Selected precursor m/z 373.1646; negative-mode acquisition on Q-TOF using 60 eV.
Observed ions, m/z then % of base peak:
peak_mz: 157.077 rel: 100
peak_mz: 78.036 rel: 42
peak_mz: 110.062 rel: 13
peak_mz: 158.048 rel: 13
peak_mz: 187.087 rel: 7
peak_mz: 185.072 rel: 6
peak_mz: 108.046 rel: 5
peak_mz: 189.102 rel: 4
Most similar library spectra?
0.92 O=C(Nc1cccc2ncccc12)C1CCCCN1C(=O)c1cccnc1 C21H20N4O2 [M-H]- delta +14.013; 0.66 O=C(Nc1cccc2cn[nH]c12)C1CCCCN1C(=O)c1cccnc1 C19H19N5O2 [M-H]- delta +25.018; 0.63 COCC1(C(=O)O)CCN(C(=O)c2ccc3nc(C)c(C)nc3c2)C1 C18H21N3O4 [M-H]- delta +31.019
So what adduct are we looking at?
[M-H]-
So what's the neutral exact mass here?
374.1743
Based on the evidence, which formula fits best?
C22H22N4O2
Peak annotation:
157.077 C10H9N2-, 110.062 C6H8NO-, 78.036 C5H4N-
Identify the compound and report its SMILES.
Cc1ccc(NC(=O)C2CCCCN2C(=O)c2cccnc2)c2cccnc12
